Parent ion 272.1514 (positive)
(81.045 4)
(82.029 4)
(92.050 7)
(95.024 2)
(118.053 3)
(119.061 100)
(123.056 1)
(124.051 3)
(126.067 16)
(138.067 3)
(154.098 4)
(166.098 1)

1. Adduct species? [M+H]+
2. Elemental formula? C14H17N5O
3. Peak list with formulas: 154.098 C7H12N3O+, 138.067 C6H8N3O+, 126.067 C5H8N3O+, 119.061 C7H7N2+, 118.053 C7H6N2+, 81.045 C4H5N2+
4. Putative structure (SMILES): C#CCn1cc(CN(C)c2cc(OCC)ncn2)cn1
5. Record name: 6-ethoxy-N-methyl-N-{[1-(prop-2-yn-1-yl)-1H-pyrazol-4-yl]methyl}pyrimidin-4-amine
6. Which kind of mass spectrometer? Bruker timsTOF Pro 2
7. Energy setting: 40 eV
8. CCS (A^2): 165.0
